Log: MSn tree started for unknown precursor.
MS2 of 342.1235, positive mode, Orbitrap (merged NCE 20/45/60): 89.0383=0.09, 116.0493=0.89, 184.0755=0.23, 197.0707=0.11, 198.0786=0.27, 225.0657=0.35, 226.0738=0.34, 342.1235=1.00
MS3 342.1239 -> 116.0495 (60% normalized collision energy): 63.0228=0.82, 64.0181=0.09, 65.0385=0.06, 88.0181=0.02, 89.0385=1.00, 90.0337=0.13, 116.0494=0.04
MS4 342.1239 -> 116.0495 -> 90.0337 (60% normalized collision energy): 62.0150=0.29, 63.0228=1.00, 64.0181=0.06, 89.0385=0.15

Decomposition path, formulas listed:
C21H16N3O2+ -(C13H10N2O2)-> C8H6N+ -(C2H2)-> C6H4N+
Precursor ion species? [M+H]+
Anyone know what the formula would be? C21H15N3O2
Write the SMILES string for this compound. Cc1ccc2c(c1)N(Cc1ccc(C#N)cc1)C(=O)c1cccnc1O2
